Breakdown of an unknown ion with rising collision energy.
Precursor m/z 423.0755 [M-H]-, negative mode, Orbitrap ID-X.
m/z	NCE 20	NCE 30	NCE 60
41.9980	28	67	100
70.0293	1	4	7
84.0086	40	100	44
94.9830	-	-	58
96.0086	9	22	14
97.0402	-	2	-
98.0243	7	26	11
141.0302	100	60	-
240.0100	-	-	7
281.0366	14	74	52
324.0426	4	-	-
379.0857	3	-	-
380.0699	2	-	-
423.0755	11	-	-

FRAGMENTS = 281.0366 C13H8F3N2S-, 98.0243 C4H4NO2-, 96.0086 C4H2NO2-, 84.0086 C3H2NO2-, 41.9980 CNO-
FORMULA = C18H15F3N4O3S
SMILES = Cc1nn(-c2cccc(C(F)(F)F)c2)c2sc(C(=O)NCC3CNC(=O)O3)cc12
